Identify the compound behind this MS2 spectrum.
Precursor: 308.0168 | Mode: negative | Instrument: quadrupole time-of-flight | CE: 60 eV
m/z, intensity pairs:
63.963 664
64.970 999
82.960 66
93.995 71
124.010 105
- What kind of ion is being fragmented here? [M-H]-
- Give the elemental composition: C11H13ClFNO4S
- Top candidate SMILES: Cc1c(Cl)cc(S(=O)(=O)N(C)CCF)cc1C(=O)O
- Which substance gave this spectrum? 3-chloro-5-[(2-fluoroethyl)(methyl)sulfamoyl]-2-methylbenzoic acid
